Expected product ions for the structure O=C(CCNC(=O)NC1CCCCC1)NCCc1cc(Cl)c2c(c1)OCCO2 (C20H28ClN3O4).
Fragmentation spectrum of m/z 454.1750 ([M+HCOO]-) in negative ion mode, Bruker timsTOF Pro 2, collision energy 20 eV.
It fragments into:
m/z 141.1026 (3) C7H13N2O-
m/z 212.1413 (6) C10H18N3O2-
m/z 266.0586 (28) C13H13ClNO3-
m/z 283.0865 (40) C13H16ClN2O3-
m/z 408.1701 (100) C20H27ClN3O4-
m/z 454.1744 (54)
Ion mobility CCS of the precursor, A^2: 203.3
